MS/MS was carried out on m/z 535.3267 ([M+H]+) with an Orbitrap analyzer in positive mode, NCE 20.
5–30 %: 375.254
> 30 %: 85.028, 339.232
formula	C30H46O8
smiles	COC1C(O)C(C)OC(OC2CCC3(C)C(CCC4C3CCC3(C)C(C5=CC(=O)OC5)CCC43O)C2)C1O
name	Neriifolin
